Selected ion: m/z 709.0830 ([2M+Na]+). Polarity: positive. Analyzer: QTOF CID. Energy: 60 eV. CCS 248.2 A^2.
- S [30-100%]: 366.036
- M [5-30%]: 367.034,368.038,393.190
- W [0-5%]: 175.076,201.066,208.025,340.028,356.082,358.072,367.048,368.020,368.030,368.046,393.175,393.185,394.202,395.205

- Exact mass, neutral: 343.0461
- Which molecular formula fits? C13H14FN3O3S2
- Connectivity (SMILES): Cc1[nH]nc(C(=O)NC2CC(C)S(=O)(=O)c3sccc32)c1F
